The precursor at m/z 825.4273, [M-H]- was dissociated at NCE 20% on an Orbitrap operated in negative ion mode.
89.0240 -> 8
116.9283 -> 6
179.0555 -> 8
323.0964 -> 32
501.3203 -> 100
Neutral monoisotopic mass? 826.4351
Elemental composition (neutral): C42H66O16
Annotated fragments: 501.3203 C30H45O6-, 179.0555 C6H11O6-, 89.0240 C3H5O3-
Q: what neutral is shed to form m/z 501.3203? C12H20O10
Which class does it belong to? Prenol lipids / Terpene glycosides
Resolved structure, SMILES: CC1CCC2(C(=O)OC3OC(COC4OC(CO)C(O)C(O)C4O)C(O)C(O)C3O)CCC3(C)C(=CCC4C5(C)CCC(O)C(C)(C(=O)O)C5CCC43C)C2C1(C)O
